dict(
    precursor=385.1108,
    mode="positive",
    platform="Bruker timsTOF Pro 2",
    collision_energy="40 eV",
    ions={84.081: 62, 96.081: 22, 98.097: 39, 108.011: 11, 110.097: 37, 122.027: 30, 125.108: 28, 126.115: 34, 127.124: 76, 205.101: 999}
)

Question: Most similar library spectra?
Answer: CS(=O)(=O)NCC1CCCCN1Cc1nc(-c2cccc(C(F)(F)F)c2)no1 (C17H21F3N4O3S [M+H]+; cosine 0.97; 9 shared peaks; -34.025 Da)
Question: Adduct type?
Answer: [M+H]+
Question: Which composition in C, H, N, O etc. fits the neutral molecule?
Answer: C16H21ClN4O3S
Question: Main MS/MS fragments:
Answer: 127.124 C7H15N2+, 98.097 C6H12N+, 84.081 C5H10N+
Question: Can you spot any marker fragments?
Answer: 84.081 = tetrahydropyridinium (piperidine type)
Question: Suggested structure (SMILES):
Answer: CS(=O)(=O)NCC1CCCCN1Cc1nc(-c2ccc(Cl)cc2)no1
